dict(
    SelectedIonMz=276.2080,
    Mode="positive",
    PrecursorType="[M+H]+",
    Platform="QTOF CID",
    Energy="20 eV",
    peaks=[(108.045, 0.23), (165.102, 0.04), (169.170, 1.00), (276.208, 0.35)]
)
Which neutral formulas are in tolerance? C13H26FN3O2 (-0.7 ppm), C16H25N3O (+3.5 ppm), C9H22FN9 (+9.1 ppm); 6 CHNOPSFCl formulas within 10 ppm
MolecularFormula: C16H25N3O
Substructure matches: amide; tertiary amine
Connectivity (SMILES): Cc1c[nH]cc1C(=O)N1CCCN(CC2CCC2)CC1
